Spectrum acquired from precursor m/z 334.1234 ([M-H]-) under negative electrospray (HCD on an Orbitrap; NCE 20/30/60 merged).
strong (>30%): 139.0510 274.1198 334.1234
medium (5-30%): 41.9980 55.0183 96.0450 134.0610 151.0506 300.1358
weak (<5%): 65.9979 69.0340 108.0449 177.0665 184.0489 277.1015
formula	C16H21N3O3S
smiles	Cc1noc(C)c1C(=O)NCC(c1ccoc1)N1CCSCC1
